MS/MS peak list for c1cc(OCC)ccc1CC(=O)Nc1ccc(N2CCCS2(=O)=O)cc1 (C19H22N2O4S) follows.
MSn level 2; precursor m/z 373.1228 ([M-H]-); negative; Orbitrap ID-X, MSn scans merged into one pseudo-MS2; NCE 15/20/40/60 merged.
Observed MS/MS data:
(63.9618, 100)
(373.1214, 13)
(309.1604, 13)
(106.0421, 10)
(307.1445, 7)
(173.0716, 6)
(64.9696, 3)
